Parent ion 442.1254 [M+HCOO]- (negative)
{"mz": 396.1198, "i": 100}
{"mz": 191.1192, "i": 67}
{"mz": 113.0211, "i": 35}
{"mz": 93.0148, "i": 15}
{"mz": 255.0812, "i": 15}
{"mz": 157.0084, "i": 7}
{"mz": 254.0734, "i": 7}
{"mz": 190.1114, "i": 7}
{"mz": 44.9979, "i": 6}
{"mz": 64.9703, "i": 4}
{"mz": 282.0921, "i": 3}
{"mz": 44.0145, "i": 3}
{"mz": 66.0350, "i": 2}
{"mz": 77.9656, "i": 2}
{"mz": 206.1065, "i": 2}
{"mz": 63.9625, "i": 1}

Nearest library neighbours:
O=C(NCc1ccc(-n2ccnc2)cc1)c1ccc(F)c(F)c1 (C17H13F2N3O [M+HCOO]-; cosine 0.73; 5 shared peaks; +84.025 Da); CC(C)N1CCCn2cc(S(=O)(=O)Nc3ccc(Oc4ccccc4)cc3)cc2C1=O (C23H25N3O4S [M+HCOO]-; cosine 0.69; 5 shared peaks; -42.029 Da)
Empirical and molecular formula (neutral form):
C18H21F2N3O3S
Compound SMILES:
CC(C)CN1CCn2cc(S(=O)(=O)NCc3ccc(F)cc3F)cc2C1=O
Instrument:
Orbitrap ID-X
Energy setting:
stepped or merged NCE 15/20/60
